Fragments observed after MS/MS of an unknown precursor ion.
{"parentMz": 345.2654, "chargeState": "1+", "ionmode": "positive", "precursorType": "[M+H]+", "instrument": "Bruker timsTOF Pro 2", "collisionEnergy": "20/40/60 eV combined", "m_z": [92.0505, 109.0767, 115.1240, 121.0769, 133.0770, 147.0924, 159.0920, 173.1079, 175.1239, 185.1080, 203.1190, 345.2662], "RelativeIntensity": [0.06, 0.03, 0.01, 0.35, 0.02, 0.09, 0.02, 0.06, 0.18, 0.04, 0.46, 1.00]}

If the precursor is [M+H]+, then M = 345.2654 - 1.0073 = 344.2581 Da.
10 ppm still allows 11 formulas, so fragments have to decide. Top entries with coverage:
C20H32N4O +1.5 ppm, 100%
C17H33FN4O2 -1.8 ppm, 3%
C10H30F2N10O +2.6 ppm, 45%
C18H37N2O2P -3.3 ppm, 3%
C13H29FN10 +6.0 ppm, 35%
We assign C20H32N4O, which fits the MS/MS peaks best (+1.5 ppm; RDBE = 7).
Identify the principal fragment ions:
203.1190 C12H15N2O+, loss of C8H18N2
185.1080 C12H13N2+, loss of C8H20N2O
175.1239 C11H15N2+, loss of C9H18N2O
173.1079 C11H13N2+, loss of C9H20N2O
147.0924 C9H11N2+, loss of C11H22N2O
121.0769 C7H9N2+, loss of C13H24N2O
92.0505 C6H6N+, loss of C14H27N3O
Which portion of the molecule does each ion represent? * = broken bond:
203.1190 *C(=O)C1CCN(c2ccc(C)cn2)CC1
175.1239 *C1CCN(c2ccc(C)cn2)CC1
173.1079 *C1CCN(c2ccc(C)cn2)CC1
92.0505 *c1ccc(C)cn1
ID: CCN(CC)C1CCN(C(=O)C2CCN(c3ccc(C)cn3)CC2)C1  FORMULA: C20H32N4O
